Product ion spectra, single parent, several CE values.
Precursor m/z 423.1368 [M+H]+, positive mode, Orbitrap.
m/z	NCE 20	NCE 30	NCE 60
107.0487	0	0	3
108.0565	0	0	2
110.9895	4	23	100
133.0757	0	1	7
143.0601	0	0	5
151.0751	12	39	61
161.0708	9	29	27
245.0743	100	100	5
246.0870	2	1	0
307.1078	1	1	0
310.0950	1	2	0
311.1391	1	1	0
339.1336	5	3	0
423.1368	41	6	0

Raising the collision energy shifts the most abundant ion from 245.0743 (C13H13N2OS+) to 110.9895 (C5H3OS+).
Fragment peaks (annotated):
245.0743 C13H13N2OS+, 161.0708 C9H9N2O+, 151.0751 C9H11O2+, 110.9895 C5H3OS+
Anyone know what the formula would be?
C23H22N2O4S
Any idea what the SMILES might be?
COc1ccc(CC(=O)Nc2ccc3c(c2)N(C(=O)c2cccs2)CC3)cc1OC
